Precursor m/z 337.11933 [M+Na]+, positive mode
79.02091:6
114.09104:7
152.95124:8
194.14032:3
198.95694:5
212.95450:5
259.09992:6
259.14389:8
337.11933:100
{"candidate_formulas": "C14H22N2O4S (+0.3 ppm), C17H19ClN4 (+0.9 ppm), C12H24F2N2OS2 (+0.9 ppm), C16H24Cl2N2 (-4.9 ppm); 23 CHNOPSFCl formulas within 5 ppm", "formula": "C14H22N2O4S", "instrument": "Orbitrap ID-X", "collision_energy": "NCE 20/45/60 merged"}
